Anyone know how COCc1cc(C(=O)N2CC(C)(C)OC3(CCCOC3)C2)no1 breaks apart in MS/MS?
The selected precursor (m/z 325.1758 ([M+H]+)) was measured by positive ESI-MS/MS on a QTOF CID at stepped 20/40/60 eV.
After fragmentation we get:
|mz|I(rel)|annotation|
|:---|:---|:---|
|77.040|5|C6H5+|
|79.055|9|C6H7+|
|84.081|3|C5H10N+|
|94.066|3|C6H8N+|
|97.065|100|C6H9O+|
|126.056|5|C6H8NO2+|
|140.035|9|C6H6NO3+|
|211.108|8|C10H15N2O3+|
|223.109|6|C11H15N2O3+|
|277.155|3|C15H21N2O3+|
|307.166|26|C16H23N2O4+|
|325.176|54|C16H25N2O5+|
Collision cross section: 173.7
